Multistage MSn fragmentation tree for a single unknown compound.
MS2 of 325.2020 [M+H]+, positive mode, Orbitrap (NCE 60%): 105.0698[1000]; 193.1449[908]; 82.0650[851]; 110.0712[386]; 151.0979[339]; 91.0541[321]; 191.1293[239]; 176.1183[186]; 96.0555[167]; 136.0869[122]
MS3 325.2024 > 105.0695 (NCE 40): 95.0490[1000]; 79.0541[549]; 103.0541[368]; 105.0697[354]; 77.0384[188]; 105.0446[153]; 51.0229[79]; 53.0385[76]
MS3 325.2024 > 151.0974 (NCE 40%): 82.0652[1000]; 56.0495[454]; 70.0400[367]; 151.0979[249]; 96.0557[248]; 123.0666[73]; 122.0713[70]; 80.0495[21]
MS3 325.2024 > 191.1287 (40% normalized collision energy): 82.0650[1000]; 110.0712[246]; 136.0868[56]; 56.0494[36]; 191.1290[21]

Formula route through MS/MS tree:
C19H25N4O+ -(C11H16N4O)-> C8H9+
C19H25N4O+ -(C12H14O)-> C7H11N4+
C19H25N4O+ -(C9H10O)-> C10H15N4+
1. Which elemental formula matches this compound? C19H24N4O
2. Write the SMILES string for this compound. O=C(CCc1ccccc1)N1CCC(c2nncn2C2CC2)CC1
